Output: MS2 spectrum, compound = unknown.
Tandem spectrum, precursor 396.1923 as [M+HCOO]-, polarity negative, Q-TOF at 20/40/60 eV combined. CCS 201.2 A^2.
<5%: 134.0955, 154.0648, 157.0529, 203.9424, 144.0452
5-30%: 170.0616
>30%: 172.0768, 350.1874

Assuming [M+HCOO]-, subtracting the adduct gives 396.1923 - 44.9982 = 351.1941 Da for the neutral.
Taking C21H25N3O2 from the 29 candidates at 10 ppm (-1.7 ppm error, RDBE 11).
Taking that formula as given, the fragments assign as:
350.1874 C21H24N3O2-, loss of formic acid from the adduct (CH2O2)
172.0768 C11H10NO-, loss of C11H16N2O3
170.0616 C11H8NO-, loss of C11H18N2O3
154.0648 C11H8N-, loss of C11H18N2O4
Product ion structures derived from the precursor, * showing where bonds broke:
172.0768 *C(C)c1ccc2c(c1)CCC(=O)N2
Compound: CCCC(C(=O)NC(C)c1ccc2c(c1)CCC(=O)N2)c1ccccn1; Formula: C21H25N3O2
